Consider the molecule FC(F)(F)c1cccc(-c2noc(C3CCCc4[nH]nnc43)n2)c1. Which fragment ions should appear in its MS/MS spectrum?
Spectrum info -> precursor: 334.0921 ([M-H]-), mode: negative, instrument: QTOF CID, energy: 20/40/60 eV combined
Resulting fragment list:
334.093: 206 <C15H11F3N5O->; 291.086: 115; 263.081: 144; 261.066: 51; 163.063: 999; 145.052: 66; 135.067: 39; 120.057: 342 <C6H6N3->; 93.046: 22
Ion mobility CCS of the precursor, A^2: 174.9
